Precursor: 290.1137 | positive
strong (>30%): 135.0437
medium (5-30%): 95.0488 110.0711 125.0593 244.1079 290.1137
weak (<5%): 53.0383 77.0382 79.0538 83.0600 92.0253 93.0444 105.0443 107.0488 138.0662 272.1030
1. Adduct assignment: [M+H]+
2. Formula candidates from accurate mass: C14H15N3O4 (+0.6 ppm), C8H16N7O3P (+4.1 ppm), C17H14F3N (-4.9 ppm); 15 CHNOPSFCl formulas within 5 ppm
3. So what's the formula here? C14H15N3O4
4. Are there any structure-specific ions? 135.0437 = methylenedioxybenzyl or methoxybenzoyl; 110.0711 = histidine immonium; 77.0382 = phenyl
5. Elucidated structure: c1(OC)ccc(C(=O)NC(Cc2cnc[nH]2)C(=O)O)cc1
6. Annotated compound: 3-(1H-imidazol-4-yl)-2-[(4-methoxyphenyl)formamido]propanoic acid
7. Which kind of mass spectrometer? Orbitrap ID-X
8. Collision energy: stepped or merged NCE 20/30/60
